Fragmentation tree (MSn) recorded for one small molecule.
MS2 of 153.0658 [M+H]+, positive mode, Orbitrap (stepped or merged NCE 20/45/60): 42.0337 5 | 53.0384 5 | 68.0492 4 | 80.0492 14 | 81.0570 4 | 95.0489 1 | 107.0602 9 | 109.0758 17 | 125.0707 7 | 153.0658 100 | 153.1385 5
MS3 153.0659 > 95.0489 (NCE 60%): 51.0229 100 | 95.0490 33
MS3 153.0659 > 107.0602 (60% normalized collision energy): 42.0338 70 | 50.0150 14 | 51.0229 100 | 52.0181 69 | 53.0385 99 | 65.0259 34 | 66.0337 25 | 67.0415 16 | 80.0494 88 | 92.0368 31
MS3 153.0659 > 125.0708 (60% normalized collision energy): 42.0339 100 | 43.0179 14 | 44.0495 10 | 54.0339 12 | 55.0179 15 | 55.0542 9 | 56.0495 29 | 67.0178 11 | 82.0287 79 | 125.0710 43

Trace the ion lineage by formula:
C7H9N2O2+ -(CH2N2O)-> C6H7O+
C7H9N2O2+ -(CH2O2)-> C6H7N2+
C7H9N2O2+ -(CO)-> C6H9N2O+
1. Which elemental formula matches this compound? C7H8N2O2
2. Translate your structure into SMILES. O=C(O)c1cc(C)nnc1C
